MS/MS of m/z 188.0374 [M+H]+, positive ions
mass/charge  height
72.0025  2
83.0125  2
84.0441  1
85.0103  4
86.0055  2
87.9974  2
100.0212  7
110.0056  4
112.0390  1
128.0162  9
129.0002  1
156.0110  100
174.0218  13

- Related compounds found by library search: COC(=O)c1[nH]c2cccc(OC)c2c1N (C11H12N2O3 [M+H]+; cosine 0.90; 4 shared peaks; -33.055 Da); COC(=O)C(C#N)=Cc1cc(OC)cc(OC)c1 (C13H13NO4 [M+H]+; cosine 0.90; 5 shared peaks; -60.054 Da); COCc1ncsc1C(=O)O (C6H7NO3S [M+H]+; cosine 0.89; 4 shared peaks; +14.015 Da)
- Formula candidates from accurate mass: C7H9NO3S (-1.0 ppm), C5H3F2N5O (-2.4 ppm), C8H2FN5 (+3.7 ppm), C4H7F2NO5 (+4.8 ppm); 5 CHNOPSFCl formulas within 5 ppm
- Which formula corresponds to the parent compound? C7H9NO3S
- For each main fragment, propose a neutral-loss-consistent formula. 174.0218 C6H8NO3S+, 156.0110 C6H6NO2S+, 128.0162 C5H6NOS+, 110.0056 C5H4NS+, 100.0212 C4H6NS+
- Resolved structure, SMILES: COCc1nc(C)c(C(=O)O)s1
- Instrument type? Orbitrap ID-X
- CE: 30% (normalized)
